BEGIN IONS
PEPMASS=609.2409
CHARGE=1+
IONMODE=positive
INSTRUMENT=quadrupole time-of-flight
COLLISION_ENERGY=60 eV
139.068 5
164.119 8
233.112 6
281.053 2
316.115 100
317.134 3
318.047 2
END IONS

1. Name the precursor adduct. [2M+Na]+
2. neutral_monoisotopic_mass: 293.1263
3. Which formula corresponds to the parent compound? C15H19NO5
4. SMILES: C(=O)(O)c1ccc(OC(C)C)c(NC(=O)C2CCOC2)c1
5. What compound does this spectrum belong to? 3-(oxolane-3-amido)-4-(propan-2-yloxy)benzoic acid
